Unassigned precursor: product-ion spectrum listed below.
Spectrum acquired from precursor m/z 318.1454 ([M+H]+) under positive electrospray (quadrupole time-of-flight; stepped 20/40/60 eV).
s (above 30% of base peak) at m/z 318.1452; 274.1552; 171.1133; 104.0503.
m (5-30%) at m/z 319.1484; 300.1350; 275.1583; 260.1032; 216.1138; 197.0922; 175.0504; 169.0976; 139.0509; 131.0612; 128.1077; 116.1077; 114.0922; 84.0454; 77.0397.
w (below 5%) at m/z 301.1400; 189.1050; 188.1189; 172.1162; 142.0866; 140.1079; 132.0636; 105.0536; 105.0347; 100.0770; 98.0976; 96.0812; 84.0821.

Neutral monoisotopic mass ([M+H]+): 318.1454 - 1.0073 = 317.1381 Da
41 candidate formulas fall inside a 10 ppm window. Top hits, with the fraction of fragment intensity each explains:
C16H19N3O4 +1.8 ppm, 90%
C10H20N7O3P +5.0 ppm, 92%
C9H16FN9O3 +6.7 ppm, 91%
C15H22F2NO2P +7.9 ppm, 90%
Tie-break: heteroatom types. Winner C16H19N3O4 (+1.8 ppm, RDBE 9); runner-up C10H20N7O3P needs more element kinds.
Annotated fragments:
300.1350 C16H18N3O3+, loss of water (H2O)
274.1552 C15H20N3O2+, loss of CO2
131.0612 C8H7N2+, loss of C8H13NO4
104.0503 C7H6N+, loss of C9H14N2O4
84.0454 C4H6NO+, loss of C12H14N2O3
Give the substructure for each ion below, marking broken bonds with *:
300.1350 *CC(C)N(CC(*)C)C(=O)Cn1nc(-c2ccccc2)oc1=O
On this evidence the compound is 3-[2-(2,5-dimethylmorpholin-4-yl)-2-oxoethyl]-5-phenyl-2,3-dihydro-1,3,4-oxadiazol-2-one (C16H19N3O4), SMILES CC1CN(C(=O)Cn2nc(-c3ccccc3)oc2=O)C(C)CO1.
